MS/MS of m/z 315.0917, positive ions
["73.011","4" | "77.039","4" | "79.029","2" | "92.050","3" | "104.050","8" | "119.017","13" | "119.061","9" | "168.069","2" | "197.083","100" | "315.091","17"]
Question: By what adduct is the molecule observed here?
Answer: [M+H]+
Question: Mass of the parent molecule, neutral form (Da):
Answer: 314.0837
Question: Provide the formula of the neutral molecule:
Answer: C15H14N4O2S
Question: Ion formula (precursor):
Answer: C15H15N4O2S+
Question: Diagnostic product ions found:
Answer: 77.039 = phenyl
Question: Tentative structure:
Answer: CC(CSc1ccc2nnc(-c3ccccc3)n2n1)C(=O)O
Question: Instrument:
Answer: Bruker timsTOF Pro 2
Question: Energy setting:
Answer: stepped 20/40/60 eV
Question: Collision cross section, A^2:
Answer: 168.5
